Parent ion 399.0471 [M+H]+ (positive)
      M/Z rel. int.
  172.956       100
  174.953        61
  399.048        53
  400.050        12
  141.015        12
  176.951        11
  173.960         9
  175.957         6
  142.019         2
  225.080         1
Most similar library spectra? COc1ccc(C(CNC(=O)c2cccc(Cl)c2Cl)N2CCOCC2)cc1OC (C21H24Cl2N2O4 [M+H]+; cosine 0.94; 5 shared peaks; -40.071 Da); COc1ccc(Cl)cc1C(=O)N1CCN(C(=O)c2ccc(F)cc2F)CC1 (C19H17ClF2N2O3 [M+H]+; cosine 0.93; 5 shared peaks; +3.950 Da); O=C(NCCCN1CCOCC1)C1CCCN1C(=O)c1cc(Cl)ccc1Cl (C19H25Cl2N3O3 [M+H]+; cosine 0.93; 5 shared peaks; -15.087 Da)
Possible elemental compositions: C18H14Cl2F2N2O2 (-0.5 ppm), C12H20ClN4O3PS2 (-1.2 ppm), C19H18Cl2FO2P (-1.8 ppm), C19H11FN2O5S (+6.4 ppm); 250 CHNOPSFCl formulas within 10 ppm
Formula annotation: C18H14Cl2F2N2O2
Q: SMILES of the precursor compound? O=C(c1cc(F)ccc1F)N1CCN(C(=O)c2cccc(Cl)c2Cl)CC1
MS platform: Bruker timsTOF Pro 2
CE: 20 eV
CCS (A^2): 190.0
